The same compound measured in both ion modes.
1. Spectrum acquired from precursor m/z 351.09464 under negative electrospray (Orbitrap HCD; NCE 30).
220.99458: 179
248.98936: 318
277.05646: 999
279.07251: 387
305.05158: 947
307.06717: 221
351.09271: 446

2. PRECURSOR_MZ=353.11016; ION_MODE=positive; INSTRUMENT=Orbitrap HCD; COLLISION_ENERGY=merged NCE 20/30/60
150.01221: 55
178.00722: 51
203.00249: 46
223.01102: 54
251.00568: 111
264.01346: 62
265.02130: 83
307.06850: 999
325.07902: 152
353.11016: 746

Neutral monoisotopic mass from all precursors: 352.1019 from 351.09464 as [M-H]-, 352.1029 from 353.11016 as [M+H]+.
- What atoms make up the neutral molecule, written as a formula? C15H20N4O2S2
- Which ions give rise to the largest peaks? from the [M-H]- precursor, 307.06717 C13H15N4OS2-, 305.05158 C13H13N4OS2-, 248.98936 C9H5N4OS2-, 220.99458 C8H5N4S2-
- Candidate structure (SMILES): CCCCN1CNc2c(C(=O)OCC)sc3nc(SC)nc1c23
